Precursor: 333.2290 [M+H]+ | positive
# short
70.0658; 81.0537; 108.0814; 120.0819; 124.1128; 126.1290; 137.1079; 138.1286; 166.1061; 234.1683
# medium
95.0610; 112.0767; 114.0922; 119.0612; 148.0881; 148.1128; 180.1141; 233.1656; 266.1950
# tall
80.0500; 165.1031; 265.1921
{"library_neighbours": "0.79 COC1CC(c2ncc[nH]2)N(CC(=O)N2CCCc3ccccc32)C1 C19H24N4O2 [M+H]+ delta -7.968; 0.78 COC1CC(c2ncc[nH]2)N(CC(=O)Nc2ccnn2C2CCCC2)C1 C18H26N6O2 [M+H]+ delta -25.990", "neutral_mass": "332.2212", "formula": "C18H28N4O2", "fragments": "265.1921 C15H25N2O2+, 233.1656 C14H21N2O+, 165.1031 C9H13N2O+, 114.0922 C6H12NO+, 80.0500 C5H6N+", "smiles": "COC1CC(c2ncc[nH]2)N(CC(=O)N(C2CCCC2)C2CC2)C1", "instrument": "Bruker timsTOF Pro 2", "collision_energy": "40 eV", "ccs": "182.7"}
